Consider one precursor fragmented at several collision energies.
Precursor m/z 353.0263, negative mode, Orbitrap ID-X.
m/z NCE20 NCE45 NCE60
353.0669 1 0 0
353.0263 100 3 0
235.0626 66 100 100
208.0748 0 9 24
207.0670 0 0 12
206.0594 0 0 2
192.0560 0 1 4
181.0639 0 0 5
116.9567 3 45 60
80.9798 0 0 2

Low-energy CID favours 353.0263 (C17H10ClN4OS-), whereas high-energy CID favours 235.0626 (C13H7N4O-).
Adduct: [M-H]-
Fragments: 235.0626 C13H7N4O-, 208.0748 C12H8N4-, 207.0670 C12H7N4-, 116.9567 C4H2ClS-
Formula: C17H11ClN4OS
Smiles: O=C(Nc1ccc(-c2nc3ccncc3[nH]2)cc1)c1cc(Cl)cs1
